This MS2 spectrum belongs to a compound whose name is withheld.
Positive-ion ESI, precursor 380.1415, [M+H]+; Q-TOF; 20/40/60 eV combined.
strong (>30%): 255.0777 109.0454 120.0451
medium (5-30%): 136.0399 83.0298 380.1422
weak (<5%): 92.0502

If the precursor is [M+H]+, then M = 380.1415 - 1.0073 = 379.1342 Da.
Candidates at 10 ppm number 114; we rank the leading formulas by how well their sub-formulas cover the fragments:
C18H19F2N3O4 -0.4 ppm, 100%
C21H18FN3O3 +2.6 ppm, 100%
C13H19F6N3O3 +3.1 ppm, 100%
Coverage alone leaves C21H18FN3O3 and C18H19F2N3O4 tied. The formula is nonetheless C21H18FN3O3 (+2.6 ppm, RDBE 14).
Identify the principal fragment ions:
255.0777 C14H11N2O3+, loss of C7H8FN
109.0454 C7H6F+, loss of C14H13N3O3; fluorobenzyl
Fragment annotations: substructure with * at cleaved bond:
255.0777 *C(=O)c1ccc(NC(=O)c2c[nH]c(=O)cc2C)cc1
109.0454 *Cc1ccc(F)cc1
What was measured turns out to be Cc1cc(=O)[nH]cc1C(=O)Nc1ccc(C(=O)NCc2ccc(F)cc2)cc1, i.e. C21H18FN3O3.
